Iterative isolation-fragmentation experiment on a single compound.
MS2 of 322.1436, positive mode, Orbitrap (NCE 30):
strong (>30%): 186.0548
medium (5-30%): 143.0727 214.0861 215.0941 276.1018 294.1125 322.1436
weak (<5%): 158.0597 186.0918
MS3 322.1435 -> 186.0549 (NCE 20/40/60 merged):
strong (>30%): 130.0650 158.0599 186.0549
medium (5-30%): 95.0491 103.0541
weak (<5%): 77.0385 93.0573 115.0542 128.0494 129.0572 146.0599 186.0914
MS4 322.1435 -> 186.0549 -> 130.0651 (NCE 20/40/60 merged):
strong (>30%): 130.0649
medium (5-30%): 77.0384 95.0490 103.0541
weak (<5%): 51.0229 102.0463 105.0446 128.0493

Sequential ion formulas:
C20H20NO3+ -(C9H12O)-> C11H8NO2+ -(C2O2)-> C9H8N+
ADDUCT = [M+H]+
FORMULA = C20H19NO3
SMILES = CCOC(=O)c1cc2ccccc2nc1COc1ccccc1C
NAME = ethyl 2-[(2-methylphenoxy)methyl]quinoline-3-carboxylate
